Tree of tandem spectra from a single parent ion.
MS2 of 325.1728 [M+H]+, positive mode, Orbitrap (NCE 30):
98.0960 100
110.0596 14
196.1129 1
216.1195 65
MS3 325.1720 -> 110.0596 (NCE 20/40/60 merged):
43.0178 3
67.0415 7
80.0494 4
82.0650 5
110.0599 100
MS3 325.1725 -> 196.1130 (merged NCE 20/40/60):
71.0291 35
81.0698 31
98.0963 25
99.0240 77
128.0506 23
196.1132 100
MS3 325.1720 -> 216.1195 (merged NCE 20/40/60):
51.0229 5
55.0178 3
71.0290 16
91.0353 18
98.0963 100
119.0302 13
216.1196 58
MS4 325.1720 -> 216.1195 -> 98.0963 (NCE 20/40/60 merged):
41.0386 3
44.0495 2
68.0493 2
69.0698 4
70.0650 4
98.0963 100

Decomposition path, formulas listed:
C17H23F2N2O2+ -(C11H15F2NO)-> C6H8NO+
C17H23F2N2O2+ -(C6H8FNO)-> C11H15FNO+
C17H23F2N2O2+ -(C6H7NO)-> C11H16F2NO+ -(C5H4F2O)-> C6H12N+
Identify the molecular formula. C17H22F2N2O2. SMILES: Cc1cnccc1OCC1CCN(C(=O)C2CC(F)(F)C2)CC1.
